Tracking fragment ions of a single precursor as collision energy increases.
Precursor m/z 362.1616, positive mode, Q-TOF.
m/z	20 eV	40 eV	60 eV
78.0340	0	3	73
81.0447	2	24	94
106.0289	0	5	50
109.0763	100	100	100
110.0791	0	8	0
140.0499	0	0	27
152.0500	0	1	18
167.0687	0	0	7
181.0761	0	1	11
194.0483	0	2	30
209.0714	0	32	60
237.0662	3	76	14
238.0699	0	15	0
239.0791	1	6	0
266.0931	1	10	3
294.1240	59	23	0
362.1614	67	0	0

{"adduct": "[M+H]+", "formula": "C20H19N5O2", "smiles": "Cc1noc2nc(-c3ccccc3)cc(C(=O)NCCCn3cccn3)c12", "name": "3-methyl-6-phenyl-N-[3-(1H-pyrazol-1-yl)propyl]-[1,2]oxazolo[5,4-b]pyridine-4-carboxamide"}
